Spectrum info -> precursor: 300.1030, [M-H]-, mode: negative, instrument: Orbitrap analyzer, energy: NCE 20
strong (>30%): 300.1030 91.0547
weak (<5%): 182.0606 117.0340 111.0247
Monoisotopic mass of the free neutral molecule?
301.1103
Identify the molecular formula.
C20H15NO2
Note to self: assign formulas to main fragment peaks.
182.0606 C12H8NO-, 91.0547 C7H7-
Structure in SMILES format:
O=C(Cc1ccccc1)Nc1ccc2c(c1)oc1ccccc12
